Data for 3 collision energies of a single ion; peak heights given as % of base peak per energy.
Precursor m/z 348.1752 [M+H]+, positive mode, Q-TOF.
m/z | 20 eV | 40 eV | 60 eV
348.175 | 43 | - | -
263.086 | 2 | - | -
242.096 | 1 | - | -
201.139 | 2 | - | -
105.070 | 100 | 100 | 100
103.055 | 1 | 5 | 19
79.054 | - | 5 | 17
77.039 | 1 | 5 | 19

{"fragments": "105.070 C8H9+, 103.055 C8H7+, 79.054 C6H7+, 77.039 C6H5+", "formula": "C18H25N3O2S", "smiles": "CCN(C1CC1)S(=O)(=O)c1c(C)nn(Cc2ccccc2C)c1C"}
